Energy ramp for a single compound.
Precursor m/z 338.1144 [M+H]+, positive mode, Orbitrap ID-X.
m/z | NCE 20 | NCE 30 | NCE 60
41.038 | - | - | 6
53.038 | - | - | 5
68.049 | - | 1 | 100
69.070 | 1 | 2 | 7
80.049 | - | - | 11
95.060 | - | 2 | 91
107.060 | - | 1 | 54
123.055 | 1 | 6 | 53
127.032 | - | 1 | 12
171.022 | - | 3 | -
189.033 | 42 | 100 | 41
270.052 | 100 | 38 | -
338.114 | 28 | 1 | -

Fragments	270.052 C8H11F3N3O2S+, 127.032 C5H7N2S+, 107.060 C6H7N2+, 95.060 C5H7N2+, 80.049 C5H6N+
Formula	C13H18F3N3O2S
Smiles	O=S(=O)(c1cnc2n1CCC2)N(CC(F)(F)F)C1CCCC1
